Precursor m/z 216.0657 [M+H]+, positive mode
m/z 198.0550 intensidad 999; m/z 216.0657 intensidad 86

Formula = C12H9NO3
Smiles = O=C(O)c1ncccc1Oc1ccccc1
Instrument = Orbitrap ID-X
Collision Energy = 15% (normalized)
